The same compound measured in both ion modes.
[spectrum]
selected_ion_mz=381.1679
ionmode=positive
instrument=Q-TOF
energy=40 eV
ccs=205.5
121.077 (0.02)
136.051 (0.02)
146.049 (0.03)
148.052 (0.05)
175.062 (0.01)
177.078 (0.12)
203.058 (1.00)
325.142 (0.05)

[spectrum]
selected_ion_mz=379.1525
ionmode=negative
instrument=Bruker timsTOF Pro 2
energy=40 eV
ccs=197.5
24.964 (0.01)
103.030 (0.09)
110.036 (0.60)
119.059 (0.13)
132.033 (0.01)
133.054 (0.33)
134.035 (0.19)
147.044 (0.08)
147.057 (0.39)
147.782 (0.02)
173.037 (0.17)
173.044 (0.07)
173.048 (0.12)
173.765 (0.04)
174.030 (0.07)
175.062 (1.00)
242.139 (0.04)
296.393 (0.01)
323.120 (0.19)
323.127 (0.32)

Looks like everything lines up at 380.1606 from 381.1679 as [M+H]+; 380.1598 from 379.1525 as [M-H]- neutral.
- So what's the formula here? C19H20N6O3
- Which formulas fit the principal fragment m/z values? from the [M-H]- precursor, 323.127 C16H15N6O2-; 175.062 C8H7N4O-; 173.048 C8H5N4O-; 173.037 C9H5N2O2-; 147.057 C8H7N2O-
- Structure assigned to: 5-methyl-N-(3-methyl-4-propanamidophenyl)-1-(6-oxo-1,6-dihydropyridazin-3-yl)-1H-pyrazole-4-carboxamide
- Structure, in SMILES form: CCC(=O)Nc1ccc(NC(=O)c2cnn(-c3ccc(=O)[nH]n3)c2C)cc1C
